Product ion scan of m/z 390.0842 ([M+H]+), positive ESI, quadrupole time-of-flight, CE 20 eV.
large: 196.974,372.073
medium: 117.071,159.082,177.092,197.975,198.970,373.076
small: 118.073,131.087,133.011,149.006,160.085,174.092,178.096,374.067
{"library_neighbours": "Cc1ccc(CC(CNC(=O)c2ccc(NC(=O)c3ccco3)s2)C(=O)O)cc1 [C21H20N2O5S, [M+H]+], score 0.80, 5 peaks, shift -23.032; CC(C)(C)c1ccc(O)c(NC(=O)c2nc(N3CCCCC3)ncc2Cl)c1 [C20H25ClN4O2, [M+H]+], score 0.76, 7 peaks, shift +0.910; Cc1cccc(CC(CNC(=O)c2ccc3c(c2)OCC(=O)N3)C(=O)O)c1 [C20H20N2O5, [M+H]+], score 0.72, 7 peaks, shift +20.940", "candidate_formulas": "C12H25ClN3O3PS2 (+1.5 ppm), C19H19NO4S2 (+3.5 ppm), C14H17FN3O7P (-4.9 ppm), C12H13F6N5OS (+6.2 ppm); 173 CHNOPSFCl formulas within 10 ppm", "formula": "C19H19NO4S2", "fragments": "372.073 C19H18NO3S2+, 196.974 C8H5O2S2+, 177.092 C11H13O2+, 117.071 C9H9+", "neutral_losses": "H2O (water) to 372.073", "smiles": "O=C(O)CCC(Cc1ccccc1)NS(=O)(=O)c1csc2ccccc12"}
